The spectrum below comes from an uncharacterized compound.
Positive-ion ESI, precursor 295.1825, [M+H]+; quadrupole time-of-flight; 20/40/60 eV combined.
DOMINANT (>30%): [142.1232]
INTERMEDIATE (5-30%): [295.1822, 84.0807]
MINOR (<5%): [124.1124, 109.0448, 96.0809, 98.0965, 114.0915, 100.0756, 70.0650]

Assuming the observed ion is [M+H]+, M is 295.1825 - 1.0073 = 294.1752 Da.
Accurate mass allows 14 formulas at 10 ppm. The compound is C16H23FN2O2 (+2.9 ppm, 6 rings plus double bonds).
Can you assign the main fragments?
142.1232 C8H16NO+, loss of C8H8FNO
124.1124 C8H14N+, loss of C8H10FNO2
84.0807 C5H10N+, loss of C11H14FNO2
Our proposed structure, CC1CN(C(C)C(=O)NCc2ccccc2F)CC(C)O1, matches the formula C16H23FN2O2.
